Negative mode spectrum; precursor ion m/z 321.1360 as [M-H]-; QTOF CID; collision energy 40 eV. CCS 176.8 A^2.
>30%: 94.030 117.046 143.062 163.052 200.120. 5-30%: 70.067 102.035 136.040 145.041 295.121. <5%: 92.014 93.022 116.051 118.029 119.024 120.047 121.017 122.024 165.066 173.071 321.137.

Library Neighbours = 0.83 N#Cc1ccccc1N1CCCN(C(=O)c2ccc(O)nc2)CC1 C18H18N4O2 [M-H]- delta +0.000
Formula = C18H18N4O2
Fragments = 200.120 C12H14N3-; 163.052 C8H7N2O2-; 143.062 C9H7N2-; 117.046 C7H5N2-; 94.030 C5H4NO-
Smiles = N#Cc1ccccc1N1CCCN(C(=O)c2cccnc2O)CC1
